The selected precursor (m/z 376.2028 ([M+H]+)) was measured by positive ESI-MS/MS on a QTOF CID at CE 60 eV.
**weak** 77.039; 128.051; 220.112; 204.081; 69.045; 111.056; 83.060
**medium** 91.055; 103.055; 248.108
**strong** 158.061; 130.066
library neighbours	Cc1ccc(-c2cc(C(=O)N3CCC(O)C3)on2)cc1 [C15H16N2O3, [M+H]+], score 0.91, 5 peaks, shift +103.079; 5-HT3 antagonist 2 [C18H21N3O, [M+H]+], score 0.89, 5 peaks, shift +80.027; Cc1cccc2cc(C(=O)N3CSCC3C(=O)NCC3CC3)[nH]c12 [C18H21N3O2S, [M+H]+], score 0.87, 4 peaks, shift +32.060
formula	C23H25N3O2
fragments	158.061 C10H8NO+, 130.066 C9H8N+, 103.055 C8H7+, 91.055 C7H7+, 77.039 C6H5+
smiles	Cn1cc(C(=O)N2CC3OCCN(Cc4ccccc4)C3C2)c2ccccc21
name	rac-3-[(4aR,7aS)-4-benzyl-octahydropyrrolo[3,4-b][1,4]oxazine-6-carbonyl]-1-methyl-1H-indole
